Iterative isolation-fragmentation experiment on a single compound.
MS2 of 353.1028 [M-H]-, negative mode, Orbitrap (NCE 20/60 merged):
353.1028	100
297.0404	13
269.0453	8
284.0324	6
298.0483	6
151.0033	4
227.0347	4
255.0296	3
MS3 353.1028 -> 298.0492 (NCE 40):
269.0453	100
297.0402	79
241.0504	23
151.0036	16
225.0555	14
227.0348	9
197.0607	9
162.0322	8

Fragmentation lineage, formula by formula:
C20H17O6- -(C4H7)-> C16H10O6-
1. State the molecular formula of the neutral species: C20H18O6
2. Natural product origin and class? Shikimates and Phenylpropanoids > Isoflavonoids
3. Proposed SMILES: CC(C)=CCc1cc(-c2coc3cc(O)cc(O)c3c2=O)cc(O)c1O
4. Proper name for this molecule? Glycyrrhisoflavone
5. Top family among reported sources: Fabaceae
